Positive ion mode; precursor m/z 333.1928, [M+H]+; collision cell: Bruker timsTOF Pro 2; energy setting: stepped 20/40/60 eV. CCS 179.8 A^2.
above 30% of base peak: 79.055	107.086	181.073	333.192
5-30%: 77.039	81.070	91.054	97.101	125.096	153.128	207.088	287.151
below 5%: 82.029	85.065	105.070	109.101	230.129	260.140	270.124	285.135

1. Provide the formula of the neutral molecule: C17H24N4O3
2. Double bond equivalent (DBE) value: 8
3. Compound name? 6-({3-ethoxyspiro[3.4]octan-1-yl}amino)-1,3-dimethyl-2,4-dioxo-1,2,3,4-tetrahydropyrimidine-5-carbonitrile
4. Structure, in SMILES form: CCOC1CC(Nc2c(C#N)c(=O)n(C)c(=O)n2C)C12CCCC2
